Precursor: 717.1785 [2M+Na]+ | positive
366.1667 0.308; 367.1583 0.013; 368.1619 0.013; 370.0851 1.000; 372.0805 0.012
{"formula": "C16H17N3O4S", "instrument": "Bruker timsTOF Pro 2", "collision_energy": "40 eV", "ccs": "249.1"}
